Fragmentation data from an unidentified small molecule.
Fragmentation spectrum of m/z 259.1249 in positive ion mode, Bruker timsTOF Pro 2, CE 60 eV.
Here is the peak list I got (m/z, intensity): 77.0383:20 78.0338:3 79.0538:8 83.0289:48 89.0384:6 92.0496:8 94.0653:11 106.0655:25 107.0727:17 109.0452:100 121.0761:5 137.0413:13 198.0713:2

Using [M+H]+, the arithmetic 259.1249 - 1.0073 gives 258.1176 Da for M.
Elemental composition C15H15FN2O (+3.0 ppm, RDBE 9), picked from 15 formulas within 10 ppm.
Given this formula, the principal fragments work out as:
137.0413 C8H6FO+, loss of C7H10N2
121.0761 C7H9N2+, loss of C8H7FO
109.0452 C7H6F+, loss of C8H10N2O; fluorobenzyl
107.0727 C7H9N+, loss of C8H7FNO
106.0655 C7H8N+, loss of C8H8FNO
94.0653 C6H8N+, loss of C9H8FNO
92.0496 C6H6N+, loss of C9H10FNO
89.0384 C7H5+, loss of C8H11FN2O
77.0383 C6H5+, loss of C9H11FN2O; phenyl
Fragmentation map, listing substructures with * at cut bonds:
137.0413 *C(=O)c1ccc(C)c(F)c1
121.0761 *NCc1ccc(C)nc1
109.0452 *c1ccc(C)c(F)c1
107.0727 *Cc1ccc(C)nc1
The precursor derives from 3-fluoro-4-methyl-N-[(6-methylpyridin-3-yl)methyl]benzamide (C15H15FN2O), SMILES Cc1ccc(CNC(=O)c2ccc(C)c(F)c2)cn1.
